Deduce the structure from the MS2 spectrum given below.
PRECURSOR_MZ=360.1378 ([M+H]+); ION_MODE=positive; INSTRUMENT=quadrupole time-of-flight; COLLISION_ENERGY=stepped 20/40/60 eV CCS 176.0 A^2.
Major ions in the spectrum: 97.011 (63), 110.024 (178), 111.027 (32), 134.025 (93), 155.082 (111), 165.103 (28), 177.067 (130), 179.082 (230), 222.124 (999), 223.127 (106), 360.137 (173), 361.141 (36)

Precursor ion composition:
C18H22N3O3S+
Peak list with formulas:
222.124 C11H16N3O2+; 179.082 C9H11N2O2+; 177.067 C9H9N2O2+; 155.082 C7H11N2O2+; 134.025 C7H4NO2+; 110.024 C5H4NO2+; 97.011 C5H5S+
Precursor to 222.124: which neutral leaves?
C7H6OS
Anyone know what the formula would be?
C18H21N3O3S
Structure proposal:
CN(C)C(=O)c1ncoc1C1C2CC1N(C(=O)CCc1ccsc1)C2
Record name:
N,N-dimethyl-5-{2-[3-(thiophen-3-yl)propanoyl]-2-azabicyclo[2.1.1]hexan-5-yl}-1,3-oxazole-4-carboxamide
